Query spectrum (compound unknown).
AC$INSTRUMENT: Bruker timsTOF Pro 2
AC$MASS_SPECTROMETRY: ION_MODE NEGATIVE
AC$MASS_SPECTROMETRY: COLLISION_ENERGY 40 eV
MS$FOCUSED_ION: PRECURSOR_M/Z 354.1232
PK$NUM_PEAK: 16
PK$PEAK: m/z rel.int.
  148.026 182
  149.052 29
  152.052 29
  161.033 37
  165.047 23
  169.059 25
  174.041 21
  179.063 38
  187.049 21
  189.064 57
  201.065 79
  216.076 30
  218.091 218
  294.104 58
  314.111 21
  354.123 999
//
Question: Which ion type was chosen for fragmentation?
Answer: [M-H]-
Question: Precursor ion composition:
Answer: C17H16F4N3O-
Question: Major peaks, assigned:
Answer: 218.091 C9H11F3N3-; 201.065 C9H8F3N2-; 148.026 C5H3F3N2-
Question: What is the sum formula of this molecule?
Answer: C17H17F4N3O
Question: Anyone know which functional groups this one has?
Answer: amide; benzene ring; piperidine; imidazole; trifluoromethyl; aryl fluoride
Question: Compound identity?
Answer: 1-(5-fluoro-2-methylbenzoyl)-3-[5-(trifluoromethyl)-1H-imidazol-2-yl]piperidine
Question: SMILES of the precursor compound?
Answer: Cc1ccc(F)cc1C(=O)N1CCCC(c2ncc(C(F)(F)F)[nH]2)C1
